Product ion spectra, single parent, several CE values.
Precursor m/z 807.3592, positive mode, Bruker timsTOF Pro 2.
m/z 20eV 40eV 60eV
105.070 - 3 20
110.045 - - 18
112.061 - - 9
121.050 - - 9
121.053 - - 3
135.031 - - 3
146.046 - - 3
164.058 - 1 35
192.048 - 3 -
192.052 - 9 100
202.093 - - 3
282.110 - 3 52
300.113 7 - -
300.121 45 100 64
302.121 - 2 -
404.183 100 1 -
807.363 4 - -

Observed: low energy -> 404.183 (C21H22N7O2+) base peak; high energy -> 192.052 (C7H6N5O2+) base peak.
Question: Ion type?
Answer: [2M+H]+
Question: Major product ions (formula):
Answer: 404.183 C21H22N7O2+; 300.121 C13H14N7O2+; 282.110 C13H12N7O+; 192.052 C7H6N5O2+; 164.058 C6H6N5O+; 105.070 C8H9+
Question: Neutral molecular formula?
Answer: C21H21N7O2
Question: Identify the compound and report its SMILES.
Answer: CC(Nc1ccc(NC(=O)CCc2nc(-c3nnc[nH]3)no2)cc1)c1ccccc1
Question: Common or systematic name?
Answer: N-{4-[(1-phenylethyl)amino]phenyl}-3-[3-(4H-1,2,4-triazol-3-yl)-1,2,4-oxadiazol-5-yl]propanamide
